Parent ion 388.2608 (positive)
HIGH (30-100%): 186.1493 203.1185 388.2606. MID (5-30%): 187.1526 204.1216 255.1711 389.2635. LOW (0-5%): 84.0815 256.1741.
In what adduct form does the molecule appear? [M+H]+
exact_mass_neutral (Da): 387.2522
Elemental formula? C22H33N3O3
Write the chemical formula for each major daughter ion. 255.1711 C13H23N2O3+; 203.1185 C12H15N2O+; 186.1493 C10H20NO2+
Substructure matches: tertiary amine, urea, benzene ring, piperidine
Inferred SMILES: C(OC1CCN(C(=O)NCCN2CCc3ccccc3C2)CC1)C1CCCO1
Which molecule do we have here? 4-[(oxolan-2-yl)methoxy]-N-[2-(1,2,3,4-tetrahydroisoquinolin-2-yl)ethyl]piperidine-1-carboxamide
Instrument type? Bruker timsTOF Pro 2
Energy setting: 20 eV
Collision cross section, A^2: 198.9
